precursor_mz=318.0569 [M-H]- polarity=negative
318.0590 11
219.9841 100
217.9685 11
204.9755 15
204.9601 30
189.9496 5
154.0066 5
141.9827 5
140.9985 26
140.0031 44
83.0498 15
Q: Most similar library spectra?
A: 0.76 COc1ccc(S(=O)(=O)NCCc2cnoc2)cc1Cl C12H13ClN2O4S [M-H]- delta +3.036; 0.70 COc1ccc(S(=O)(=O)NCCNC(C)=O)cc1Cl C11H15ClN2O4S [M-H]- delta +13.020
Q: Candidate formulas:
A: C19H10FNO3 (-0.9 ppm), C13H18ClNO4S (-1.0 ppm), C14H13F4NOS (-3.8 ppm); 38 CHNOPSFCl formulas within 5 ppm
Q: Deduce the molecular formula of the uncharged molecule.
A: C13H18ClNO4S
Q: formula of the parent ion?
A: C13H17ClNO4S-
Q: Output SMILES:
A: C(O)(CCNS(=O)(=O)c1ccc(OC)c(Cl)c1)C1CC1
Q: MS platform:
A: Orbitrap ID-X
Q: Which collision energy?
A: 45% (normalized)
